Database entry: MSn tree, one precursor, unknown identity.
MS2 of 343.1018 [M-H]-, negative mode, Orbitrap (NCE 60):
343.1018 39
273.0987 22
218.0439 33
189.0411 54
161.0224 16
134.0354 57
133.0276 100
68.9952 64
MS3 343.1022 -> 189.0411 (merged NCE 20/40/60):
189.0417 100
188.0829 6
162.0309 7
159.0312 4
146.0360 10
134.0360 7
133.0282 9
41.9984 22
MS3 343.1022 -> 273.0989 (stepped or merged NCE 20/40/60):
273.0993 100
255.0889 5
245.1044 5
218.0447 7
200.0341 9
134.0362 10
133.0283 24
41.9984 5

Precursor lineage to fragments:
C14H14F3N4O3- -(C6H9F3O)-> C8H5N4O2-
C14H14F3N4O3- -(CHF3)-> C13H13N4O3-
1. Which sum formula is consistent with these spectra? C14H15F3N4O3
2. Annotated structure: c12ncc(C(=O)N3CC(C(F)(F)F)OC(C)(C)C3)cc1[nH]c(=O)[nH]2
